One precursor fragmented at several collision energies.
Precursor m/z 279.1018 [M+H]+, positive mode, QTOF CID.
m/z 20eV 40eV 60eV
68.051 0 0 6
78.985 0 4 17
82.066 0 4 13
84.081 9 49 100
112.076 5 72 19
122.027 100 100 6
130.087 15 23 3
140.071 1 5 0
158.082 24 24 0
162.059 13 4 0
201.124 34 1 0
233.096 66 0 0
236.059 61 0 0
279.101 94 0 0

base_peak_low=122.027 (C3H8NO2S+); base_peak_high=84.081 (C5H10N+)
1. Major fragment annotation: 236.059 C8H14NO5S+; 233.096 C9H17N2O3S+; 201.124 C9H17N2O3+; 158.082 C7H12NO3+; 130.087 C6H12NO2+; 122.027 C3H8NO2S+; 112.076 C6H10NO+; 84.081 C5H10N+
2. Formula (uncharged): C10H18N2O5S
3. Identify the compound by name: 3-methyl-1-[2-(N-methylmethanesulfonamido)acetyl]pyrrolidine-3-carboxylic acid
4. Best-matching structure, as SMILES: CN(CC(=O)N1CCC(C)(C(=O)O)C1)S(C)(=O)=O
